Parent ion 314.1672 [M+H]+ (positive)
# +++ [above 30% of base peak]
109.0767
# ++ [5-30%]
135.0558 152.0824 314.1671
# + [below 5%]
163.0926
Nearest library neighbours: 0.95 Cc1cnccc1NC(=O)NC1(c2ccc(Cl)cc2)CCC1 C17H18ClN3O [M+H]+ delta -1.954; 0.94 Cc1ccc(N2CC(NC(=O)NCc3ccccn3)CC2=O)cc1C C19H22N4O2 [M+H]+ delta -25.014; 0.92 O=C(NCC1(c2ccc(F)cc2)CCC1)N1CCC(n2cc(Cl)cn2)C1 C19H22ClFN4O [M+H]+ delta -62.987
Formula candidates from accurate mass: C10H27N5O2S2 (-2.2 ppm), C18H20FN3O (+2.8 ppm), C17H25ClFNO (-3.0 ppm), C12H25ClFN3O3 (+9.8 ppm); 27 CHNOPSFCl formulas within 10 ppm
Write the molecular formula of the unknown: C18H20FN3O
What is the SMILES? Cc1cnccc1NC(=O)NC1(c2ccc(F)cc2)CCCC1
Instrument: Bruker timsTOF Pro 2
Collision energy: 20 eV
Collision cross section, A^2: 174.4
